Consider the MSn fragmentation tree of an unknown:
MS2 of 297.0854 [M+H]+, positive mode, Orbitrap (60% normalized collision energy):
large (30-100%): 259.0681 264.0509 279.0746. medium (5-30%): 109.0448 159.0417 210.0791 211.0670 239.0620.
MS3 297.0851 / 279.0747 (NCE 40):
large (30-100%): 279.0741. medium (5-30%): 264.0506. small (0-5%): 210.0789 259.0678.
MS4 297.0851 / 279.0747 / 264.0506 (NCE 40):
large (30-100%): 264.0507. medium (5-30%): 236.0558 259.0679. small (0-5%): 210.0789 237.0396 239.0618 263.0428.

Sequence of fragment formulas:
C14H12F3N2O2+, minus H2O gives C14H10F3N2O+, minus CH3 gives C13H7F3N2O+
Question: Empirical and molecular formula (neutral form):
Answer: C14H11F3N2O2
Question: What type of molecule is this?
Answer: Benzenoids > Benzene and substituted derivatives > Trifluoromethylbenzenes
Question: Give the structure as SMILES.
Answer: Cc1c(Nc2ncccc2C(=O)O)cccc1C(F)(F)F
Question: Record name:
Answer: Flunixin
